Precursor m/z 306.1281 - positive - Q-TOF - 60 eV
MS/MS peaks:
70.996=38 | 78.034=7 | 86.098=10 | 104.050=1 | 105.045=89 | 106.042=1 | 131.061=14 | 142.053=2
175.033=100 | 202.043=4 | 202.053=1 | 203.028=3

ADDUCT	[M+H]+
FORMULA	C15H19N3O2S
SMILES	CCC(NC(=O)Cc1csc(-c2ccccn2)n1)C(C)O
